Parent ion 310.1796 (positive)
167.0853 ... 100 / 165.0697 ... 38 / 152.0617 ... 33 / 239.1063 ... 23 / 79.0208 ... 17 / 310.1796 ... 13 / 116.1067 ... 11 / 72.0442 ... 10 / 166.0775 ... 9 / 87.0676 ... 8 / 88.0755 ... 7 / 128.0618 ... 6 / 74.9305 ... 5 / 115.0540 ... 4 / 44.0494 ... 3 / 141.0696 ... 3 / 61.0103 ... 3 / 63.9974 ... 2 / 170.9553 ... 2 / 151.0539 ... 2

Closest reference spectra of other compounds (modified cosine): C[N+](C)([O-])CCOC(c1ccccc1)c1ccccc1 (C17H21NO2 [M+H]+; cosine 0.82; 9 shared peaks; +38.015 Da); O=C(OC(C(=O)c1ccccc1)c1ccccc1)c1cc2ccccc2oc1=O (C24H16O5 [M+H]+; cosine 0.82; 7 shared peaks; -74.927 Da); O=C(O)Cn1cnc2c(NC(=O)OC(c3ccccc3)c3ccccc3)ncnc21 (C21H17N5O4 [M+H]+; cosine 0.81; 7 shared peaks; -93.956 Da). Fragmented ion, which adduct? [M+H-H2O]+. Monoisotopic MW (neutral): 327.1834. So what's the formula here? C20H25NO3. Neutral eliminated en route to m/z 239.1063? C4H9N. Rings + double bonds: 9. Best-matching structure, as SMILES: CCN(CC)CCOC(=O)C(O)(c1ccccc1)c1ccccc1. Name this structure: Benactyzine. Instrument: Orbitrap ID-X, MSn scans merged into one pseudo-MS2. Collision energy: NCE 20/30/40/60 merged.
